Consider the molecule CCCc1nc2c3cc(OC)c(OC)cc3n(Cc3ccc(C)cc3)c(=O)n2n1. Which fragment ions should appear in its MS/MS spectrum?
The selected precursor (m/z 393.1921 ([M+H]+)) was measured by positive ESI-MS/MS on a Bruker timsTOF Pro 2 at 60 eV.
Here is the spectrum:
[77.0401, 13] [79.0556, 13] [103.0552, 13] [105.0707, 100] [245.1041, 5] [273.0993, 17] [289.1305, 3]
